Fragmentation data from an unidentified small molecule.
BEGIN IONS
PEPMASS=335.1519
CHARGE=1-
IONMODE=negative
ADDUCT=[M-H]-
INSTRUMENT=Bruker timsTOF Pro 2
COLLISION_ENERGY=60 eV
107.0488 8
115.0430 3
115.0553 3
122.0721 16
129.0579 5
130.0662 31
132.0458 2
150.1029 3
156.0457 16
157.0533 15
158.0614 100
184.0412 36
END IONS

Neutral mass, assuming [M-H]-: 335.1519 + 1.0073 = 336.1592 Da.
Accurate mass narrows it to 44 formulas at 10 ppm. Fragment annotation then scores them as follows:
C10H22FN8O2P +1.3 ppm, 100%
C19H20N4O2 +1.6 ppm, 100%
C16H21FN4O3 -1.8 ppm, 100%
C9H18F2N10O2 +2.8 ppm, 100%
C16H24N4O2S -8.4 ppm, 100%
Rather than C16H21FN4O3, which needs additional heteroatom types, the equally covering C19H20N4O2 is selected (+1.6 ppm, RDBE 12).
Breaking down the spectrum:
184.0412 C11H6NO2-, loss of C8H13N3
158.0614 C10H8NO-, loss of C9H11N3O
156.0457 C10H6NO-, loss of C9H13N3O
130.0662 C9H8N-, loss of C10H11N3O2
129.0579 C9H7N-, loss of C10H12N3O2
122.0721 C6H8N3-, loss of C13H11NO2
Structural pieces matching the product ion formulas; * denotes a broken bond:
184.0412 *C(=O)Cc1cc2ccccc2[nH]c1=O
158.0614 *Cc1cc2ccccc2[nH]c1=O
156.0457 *Cc1cc2ccccc2[nH]c1=O
Which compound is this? N-(3-cyclobutyl-1-methyl-1H-pyrazol-5-yl)-2-(2-oxo-1,2-dihydroquinolin-3-yl)acetamide, C19H20N4O2, SMILES Cn1nc(C2CCC2)cc1NC(=O)Cc1cc2ccccc2[nH]c1=O.
